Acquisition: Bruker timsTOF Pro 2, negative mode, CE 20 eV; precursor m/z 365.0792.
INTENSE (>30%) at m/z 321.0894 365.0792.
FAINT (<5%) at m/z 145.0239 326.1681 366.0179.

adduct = [M-H]-
formula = C14H17F3N2O4S
smiles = CC(C(=O)O)N1CCN(S(=O)(=O)c2cccc(C(F)(F)F)c2)CC1
name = 2-{4-[3-(trifluoromethyl)benzenesulfonyl]piperazin-1-yl}propanoic acid
